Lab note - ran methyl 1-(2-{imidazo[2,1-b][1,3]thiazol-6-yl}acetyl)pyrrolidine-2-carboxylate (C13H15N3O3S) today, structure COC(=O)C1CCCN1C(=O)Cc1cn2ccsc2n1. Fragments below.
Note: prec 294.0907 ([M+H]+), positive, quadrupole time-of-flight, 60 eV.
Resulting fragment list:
peaks = {70.0654: (26, "C4H8N+"), 110.0064: 55, 111.0016: 541, 137.0173: (999, "C6H5N2S+"), 165.0122: (35, "C7H5N2OS+")}
CCS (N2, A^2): 165.2
